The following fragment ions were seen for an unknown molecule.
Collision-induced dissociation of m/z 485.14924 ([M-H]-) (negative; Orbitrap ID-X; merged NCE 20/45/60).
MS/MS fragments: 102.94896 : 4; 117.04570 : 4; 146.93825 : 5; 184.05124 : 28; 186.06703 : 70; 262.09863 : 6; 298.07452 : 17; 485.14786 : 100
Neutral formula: C26H23ClN6O2
Compound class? Anilides
Connectivity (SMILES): O=C(Nc1ccc(C2=NCCN2)cc1)c1ccc(C(=O)Nc2ccc(C3=NCCN3)cc2)c(Cl)c1
Identify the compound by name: Wander
